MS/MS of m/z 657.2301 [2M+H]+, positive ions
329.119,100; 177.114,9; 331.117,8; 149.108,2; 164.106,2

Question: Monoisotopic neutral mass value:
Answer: 328.1106
Question: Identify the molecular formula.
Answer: C15H16N6OS
Question: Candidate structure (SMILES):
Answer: N#Cc1ccsc1NC(=O)CN1CCn2c(nnc2C2CC2)C1
Question: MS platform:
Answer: Bruker timsTOF Pro 2
Question: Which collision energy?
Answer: stepped 20/40/60 eV
Question: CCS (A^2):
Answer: 242.1
